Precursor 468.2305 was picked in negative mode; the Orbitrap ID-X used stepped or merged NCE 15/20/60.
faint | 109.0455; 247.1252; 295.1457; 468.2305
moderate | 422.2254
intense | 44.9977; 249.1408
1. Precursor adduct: [M+HCOO]-
2. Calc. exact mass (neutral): 423.2322
3. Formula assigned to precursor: C26H31FN3O4-
4. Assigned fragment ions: 422.2254 C25H29FN3O2-, 295.1457 C18H19N2O2-, 249.1408 C14H18FN2O-
5. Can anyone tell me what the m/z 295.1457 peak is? C18H19N2O2-
6. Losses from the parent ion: CH2O2 (formic acid from the adduct) to 422.2254
7. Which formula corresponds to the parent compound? C25H30FN3O2
8. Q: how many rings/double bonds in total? 12
9. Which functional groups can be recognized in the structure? amide, urea, benzene ring, piperidine, aryl fluoride
10. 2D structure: Cc1ccc(CNC(=O)C2CCN(C(=O)NC3CC(c4ccccc4)C3)CC2)cc1F
